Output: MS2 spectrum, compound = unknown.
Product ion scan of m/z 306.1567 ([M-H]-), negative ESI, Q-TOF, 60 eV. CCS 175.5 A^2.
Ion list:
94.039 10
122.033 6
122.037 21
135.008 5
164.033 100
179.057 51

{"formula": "C14H21N5O3", "smiles": "CC(C(=O)NC(C)(C)C)n1cnc2c1c(=O)n(C)c(=O)n2C"}
